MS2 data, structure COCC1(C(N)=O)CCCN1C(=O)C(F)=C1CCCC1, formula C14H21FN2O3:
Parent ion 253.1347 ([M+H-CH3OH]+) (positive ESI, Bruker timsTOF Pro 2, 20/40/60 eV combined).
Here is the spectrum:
253.135		100 <C13H18FN2O2+>
79.054		29 <C6H7+>
77.039		24 <C6H5+>
127.055		18 <C7H8FO+>
82.065		4 <C5H8N+>
99.060		3 <C6H8F+>
132.081		3 <C9H10N+>
110.058		3
160.112		3
97.044		2 <C6H6F+>
